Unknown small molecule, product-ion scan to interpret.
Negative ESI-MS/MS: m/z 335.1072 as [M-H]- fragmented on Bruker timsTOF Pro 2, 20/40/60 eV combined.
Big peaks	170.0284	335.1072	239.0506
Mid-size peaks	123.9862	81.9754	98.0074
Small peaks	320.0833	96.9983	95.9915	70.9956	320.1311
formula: C16H20N2O4S
smiles: CCOC(=O)c1sc(C(C)NC(=O)c2ccc(CC)o2)nc1C
name: ethyl 2-{1-[(5-ethylfuran-2-yl)formamido]ethyl}-4-methyl-1,3-thiazole-5-carboxylate
